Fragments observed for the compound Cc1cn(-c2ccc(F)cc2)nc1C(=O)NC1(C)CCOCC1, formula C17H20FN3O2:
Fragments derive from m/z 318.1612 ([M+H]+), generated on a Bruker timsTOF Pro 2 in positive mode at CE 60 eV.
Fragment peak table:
strong (>30%): 95.0300 122.0408 146.0408 148.0566 203.0621
medium (5-30%): 128.0500 135.0487 155.0611 160.0436 173.0514 175.0675
CCS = 177.4
